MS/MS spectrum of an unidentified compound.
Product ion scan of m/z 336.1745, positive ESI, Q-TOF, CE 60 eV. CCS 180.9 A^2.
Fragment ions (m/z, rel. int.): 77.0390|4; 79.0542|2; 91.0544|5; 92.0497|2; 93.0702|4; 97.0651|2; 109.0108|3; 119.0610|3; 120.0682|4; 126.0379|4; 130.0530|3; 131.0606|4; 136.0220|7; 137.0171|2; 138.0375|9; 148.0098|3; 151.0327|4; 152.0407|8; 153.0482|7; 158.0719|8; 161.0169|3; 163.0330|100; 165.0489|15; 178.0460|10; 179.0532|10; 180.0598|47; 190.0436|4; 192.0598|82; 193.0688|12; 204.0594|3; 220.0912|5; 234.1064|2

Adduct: [M+H]+
Formula: C17H25N3O2S
Smiles: Cc1sc2ncnc(NCC(C)(C)C3(O)CCCOC3)c2c1C
